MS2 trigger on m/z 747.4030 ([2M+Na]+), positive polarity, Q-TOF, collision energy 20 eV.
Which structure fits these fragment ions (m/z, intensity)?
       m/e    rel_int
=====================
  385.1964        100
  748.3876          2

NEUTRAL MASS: 362.2066
FORMULA: C17H26N6O3
